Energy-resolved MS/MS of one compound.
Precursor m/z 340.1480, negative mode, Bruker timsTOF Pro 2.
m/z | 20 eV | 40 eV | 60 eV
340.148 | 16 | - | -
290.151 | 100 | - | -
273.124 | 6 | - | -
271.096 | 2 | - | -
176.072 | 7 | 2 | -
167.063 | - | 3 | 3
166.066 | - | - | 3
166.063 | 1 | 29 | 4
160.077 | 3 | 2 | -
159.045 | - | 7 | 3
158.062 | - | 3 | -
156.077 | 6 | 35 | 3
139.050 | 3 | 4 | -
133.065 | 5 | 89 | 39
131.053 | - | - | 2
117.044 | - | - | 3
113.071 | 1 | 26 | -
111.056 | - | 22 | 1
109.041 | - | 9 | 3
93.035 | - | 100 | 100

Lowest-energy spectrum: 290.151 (C15H20N3O3-) on top. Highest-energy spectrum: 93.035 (C6H5O-) on top.
ADDUCT: [M-H]-
FRAGMENTS: 290.151 C15H20N3O3-, 166.063 C7H8N3O2-, 156.077 C6H10N3O2-, 133.065 C9H9O-, 113.071 C5H9N2O-, 111.056 C5H7N2O-, 93.035 C6H5O-
FORMULA: C16H21F2N3O3
SMILES: CCC(NC(=O)N1CCN(C)C(=O)C1)c1ccccc1OC(F)F
